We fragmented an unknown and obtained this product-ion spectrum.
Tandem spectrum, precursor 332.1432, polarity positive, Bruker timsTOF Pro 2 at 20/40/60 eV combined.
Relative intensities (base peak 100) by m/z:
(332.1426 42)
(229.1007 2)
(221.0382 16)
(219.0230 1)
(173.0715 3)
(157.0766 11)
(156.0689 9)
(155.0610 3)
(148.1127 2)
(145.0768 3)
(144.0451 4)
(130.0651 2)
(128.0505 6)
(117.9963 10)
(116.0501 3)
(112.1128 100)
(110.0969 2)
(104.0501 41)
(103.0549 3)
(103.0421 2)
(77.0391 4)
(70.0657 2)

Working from [M+H]+: M = 332.1432 - 1.0073 = 331.1359 Da.
Of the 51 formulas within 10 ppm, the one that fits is C17H21N3O2S (+1.4 ppm, RDBE 9).
Peak-by-peak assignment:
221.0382 C10H9N2O2S+, loss of C7H13N
157.0766 C10H9N2+, loss of C7H13NO2S
156.0689 C10H8N2+, loss of C7H14NO2S
117.9963 C3H4NO2S+, loss of C14H18N2
112.1128 C7H14N+, loss of C10H8N2O2S
Fragments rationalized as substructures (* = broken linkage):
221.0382 *S(=O)(=O)c1cnc(-c2ccccc2)nc1
157.0766 *c1cnc(-c2ccccc2)nc1
156.0689 *c1cnc(-c2ccccc2)nc1
112.1128 *N1CCC(C)CC1C
With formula C17H21N3O2S, the structure that explains the spectrum is CC1CCN(S(=O)(=O)c2cnc(-c3ccccc3)nc2)C(C)C1.
